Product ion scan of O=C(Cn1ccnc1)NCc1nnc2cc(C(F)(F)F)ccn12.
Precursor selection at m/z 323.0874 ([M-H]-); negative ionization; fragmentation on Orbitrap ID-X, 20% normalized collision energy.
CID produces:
mass_to_charge: [186.0281, 241.0337, 242.0418, 323.0873]
rel_int: [12, 11, 29, 100]
